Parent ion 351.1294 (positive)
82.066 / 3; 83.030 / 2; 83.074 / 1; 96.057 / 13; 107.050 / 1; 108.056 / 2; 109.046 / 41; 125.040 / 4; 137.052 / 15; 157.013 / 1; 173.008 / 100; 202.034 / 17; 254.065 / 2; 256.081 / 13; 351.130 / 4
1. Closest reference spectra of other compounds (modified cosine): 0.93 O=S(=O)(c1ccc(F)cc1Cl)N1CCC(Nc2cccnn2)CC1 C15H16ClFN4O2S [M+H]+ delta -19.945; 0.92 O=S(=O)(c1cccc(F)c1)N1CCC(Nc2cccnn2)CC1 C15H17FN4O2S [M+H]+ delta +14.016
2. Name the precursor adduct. [M+H]+
3. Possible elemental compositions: C14H24FN2O3PS (-2.3 ppm), C16H19FN4O2S (+2.4 ppm), C10H21F3N4O4S (-4.1 ppm), C12H25ClF2N2O3S (-6.1 ppm), C15H24Cl2F4 (+8.6 ppm); 90 CHNOPSFCl formulas within 10 ppm
4. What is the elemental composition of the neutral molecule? C16H19FN4O2S
5. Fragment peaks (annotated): 202.034 C8H9FNO2S+; 173.008 C7H6FO2S+; 109.046 C7H6F+
6. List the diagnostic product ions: 109.046 = fluorobenzyl
7. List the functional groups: sulfonamide, benzene ring, piperidine, aryl fluoride
8. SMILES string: Cc1cccc(F)c1S(=O)(=O)N1CCC(Nc2cccnn2)CC1
9. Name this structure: N-[1-(2-fluoro-6-methylbenzenesulfonyl)piperidin-4-yl]pyridazin-3-amine
10. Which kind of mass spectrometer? Bruker timsTOF Pro 2
11. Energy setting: 40 eV
12. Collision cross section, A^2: 176.5
